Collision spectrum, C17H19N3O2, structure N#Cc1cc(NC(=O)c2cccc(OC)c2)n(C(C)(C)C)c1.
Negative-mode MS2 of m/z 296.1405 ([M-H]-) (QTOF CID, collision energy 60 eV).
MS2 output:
77.015 <0.140>  92.027 <0.067>  104.025 <0.023> [C5H2N3-]
105.033 <0.254> [C7H5O-]  132.020 <1.000> [C6H2N3O-]  197.036 <0.060>
223.039 <0.020> [C12H5N3O2-]  224.047 <0.368> [C12H6N3O2-]
CCS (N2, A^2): 175.3
